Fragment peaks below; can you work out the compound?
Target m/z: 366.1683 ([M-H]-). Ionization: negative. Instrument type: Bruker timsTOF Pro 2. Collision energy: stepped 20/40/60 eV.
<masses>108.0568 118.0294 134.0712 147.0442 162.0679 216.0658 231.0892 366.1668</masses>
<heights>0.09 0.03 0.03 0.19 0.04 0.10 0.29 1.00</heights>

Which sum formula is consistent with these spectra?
C18H21N7O2
Structure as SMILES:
c1cc(N2CCN(C(=O)c3cc(C)nc4c3c(=O)[nH]n4C)CC2)nc(C)n1
What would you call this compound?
1,6-dimethyl-4-[4-(2-methylpyrimidin-4-yl)piperazine-1-carbonyl]-1H,2H,3H-pyrazolo[3,4-b]pyridin-3-one
